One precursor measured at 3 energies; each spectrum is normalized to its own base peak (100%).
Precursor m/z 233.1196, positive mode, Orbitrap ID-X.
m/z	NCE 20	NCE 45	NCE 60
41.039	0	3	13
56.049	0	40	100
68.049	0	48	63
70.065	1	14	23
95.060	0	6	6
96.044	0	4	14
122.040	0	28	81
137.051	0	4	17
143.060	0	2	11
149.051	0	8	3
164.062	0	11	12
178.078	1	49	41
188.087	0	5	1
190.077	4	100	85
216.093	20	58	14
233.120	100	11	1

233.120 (C12H14FN4+) rules the low-energy spectrum, and 56.049 (C3H6N+) rules the high-energy one.
ADDUCT	[M+H]+
FRAGMENTS	216.093 C12H11FN3+, 190.077 C10H9FN3+, 178.078 C9H9FN3+, 164.062 C8H7FN3+, 70.065 C4H8N+, 68.049 C4H6N+, 56.049 C3H6N+, 41.039 C3H5+
FORMULA	C12H13FN4
SMILES	C1(N)CCc2nnc(-c3ccccc3F)n2C1
